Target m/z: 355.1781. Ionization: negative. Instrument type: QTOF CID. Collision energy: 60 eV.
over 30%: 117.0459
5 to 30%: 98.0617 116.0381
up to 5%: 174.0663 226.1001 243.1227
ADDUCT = [M-H]-
CANDIDATE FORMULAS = C18H32Cl2F2 (+1.3 ppm), C19H24N4O3 (+1.5 ppm), C16H31ClF2N2S (-3.0 ppm), C14H25ClN8O (+3.9 ppm), C14H30FN2O5P (-6.3 ppm); 52 CHNOPSFCl formulas within 10 ppm
FORMULA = C19H24N4O3
FRAGMENTS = 243.1227 C13H15N4O-; 226.1001 C13H12N3O-; 117.0459 C7H5N2-; 116.0381 C7H4N2-; 98.0617 C5H8NO-
RDBE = 10
SMILES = CC1(NC(=O)CC2CCOC2)CCN(C(=O)c2cc3cccnc3[nH]2)C1
